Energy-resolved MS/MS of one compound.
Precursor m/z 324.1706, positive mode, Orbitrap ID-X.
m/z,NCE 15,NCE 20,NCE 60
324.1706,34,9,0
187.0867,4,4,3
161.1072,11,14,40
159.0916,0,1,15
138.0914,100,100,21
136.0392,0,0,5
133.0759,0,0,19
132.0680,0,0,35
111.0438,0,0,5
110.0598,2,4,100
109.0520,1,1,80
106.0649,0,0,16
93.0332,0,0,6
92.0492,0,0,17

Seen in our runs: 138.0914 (C8H12NO+) tops the low-energy scan, 110.0598 (C6H8NO+) tops the high-energy scan.
- Identify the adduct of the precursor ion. [M+H]+
- Major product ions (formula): 161.1072 C10H13N2+; 159.0916 C10H11N2+; 138.0914 C8H12NO+; 133.0759 C8H9N2+; 132.0680 C8H8N2+; 110.0598 C6H8NO+; 109.0520 C6H7NO+; 106.0649 C7H8N+
- What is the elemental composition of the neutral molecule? C19H21N3O2
- Top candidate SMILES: CCOc1ccccc1NC(=O)Nc1cn(CC)c2ccccc12
